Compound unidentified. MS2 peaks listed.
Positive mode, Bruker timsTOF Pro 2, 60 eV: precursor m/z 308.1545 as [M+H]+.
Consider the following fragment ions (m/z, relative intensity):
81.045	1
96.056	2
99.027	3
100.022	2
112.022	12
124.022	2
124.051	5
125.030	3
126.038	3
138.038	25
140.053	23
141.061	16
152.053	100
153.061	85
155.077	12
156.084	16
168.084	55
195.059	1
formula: C14H21N5OS
smiles: Cn1cc(NC(=O)NCCc2nc(C(C)(C)C)cs2)cn1
